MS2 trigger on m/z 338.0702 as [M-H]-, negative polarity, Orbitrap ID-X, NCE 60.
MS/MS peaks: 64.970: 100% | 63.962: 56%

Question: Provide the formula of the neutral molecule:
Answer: C15H17NO6S
Question: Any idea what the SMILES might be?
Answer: CCN(Cc1ccc(OC)cc1)S(=O)(=O)c1cc(C(=O)O)co1
